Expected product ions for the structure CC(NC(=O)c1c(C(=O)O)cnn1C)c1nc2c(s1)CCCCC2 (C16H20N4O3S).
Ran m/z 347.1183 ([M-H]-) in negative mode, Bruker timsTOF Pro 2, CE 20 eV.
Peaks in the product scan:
ProductMz, abundance, annotation
152.0539, 0.15, C8H10NS-
221.0754, 0.12, C11H13N2OS-
303.1286, 0.93, C15H19N4OS-
347.1187, 1.00, C16H19N4O3S-
